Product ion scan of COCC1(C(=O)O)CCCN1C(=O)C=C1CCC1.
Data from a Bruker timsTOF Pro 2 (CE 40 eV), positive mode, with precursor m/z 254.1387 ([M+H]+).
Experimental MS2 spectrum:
Large [30-100%]: 82.066 [C5H8N+], 95.050 [C6H7O+], 114.092 [C6H12NO+], 128.071 [C6H10NO2+] | Medium [5-30%]: 67.019 [C4H3O+], 110.061 [C6H8NO+], 160.097 [C7H14NO3+], 194.082 [C10H12NO3+]
